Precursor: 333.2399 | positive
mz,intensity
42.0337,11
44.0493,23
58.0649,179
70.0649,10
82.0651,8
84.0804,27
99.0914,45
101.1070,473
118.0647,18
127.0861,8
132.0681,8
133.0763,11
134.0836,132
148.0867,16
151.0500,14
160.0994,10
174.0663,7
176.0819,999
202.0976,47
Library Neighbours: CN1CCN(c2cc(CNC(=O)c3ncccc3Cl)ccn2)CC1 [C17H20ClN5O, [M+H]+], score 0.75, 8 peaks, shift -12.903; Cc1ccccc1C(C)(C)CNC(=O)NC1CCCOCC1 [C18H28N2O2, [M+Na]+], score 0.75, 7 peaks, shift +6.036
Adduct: [M+H]+
Formula: C17H28N6O
Smiles: CN1CCN(C(=O)NCc2ccnc(N3CCN(C)CC3)c2)CC1
Instrument: Orbitrap ID-X
Collision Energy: NCE 60%
